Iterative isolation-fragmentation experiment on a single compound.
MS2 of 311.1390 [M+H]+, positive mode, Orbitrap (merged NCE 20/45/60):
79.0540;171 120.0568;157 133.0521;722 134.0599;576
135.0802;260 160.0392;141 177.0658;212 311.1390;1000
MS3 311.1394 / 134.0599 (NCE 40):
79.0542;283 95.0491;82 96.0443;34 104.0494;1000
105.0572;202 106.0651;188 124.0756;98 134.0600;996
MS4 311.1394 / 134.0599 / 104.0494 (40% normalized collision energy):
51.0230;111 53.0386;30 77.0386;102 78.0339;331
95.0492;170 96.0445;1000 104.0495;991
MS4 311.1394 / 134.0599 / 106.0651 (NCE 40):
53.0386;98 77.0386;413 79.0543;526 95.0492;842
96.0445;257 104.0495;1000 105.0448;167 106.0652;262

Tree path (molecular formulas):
C18H19N2O3+, minus C10H11NO2 gives C8H8NO+, minus CH2O gives C7H6N+
C18H19N2O3+, minus C10H11NO2 gives C8H8NO+, minus CO gives C7H8N+
MolecularFormula:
C18H18N2O3
Putative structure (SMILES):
COc1ccc(CCNC(=O)c2cc3nc(C)ccc3o2)cc1
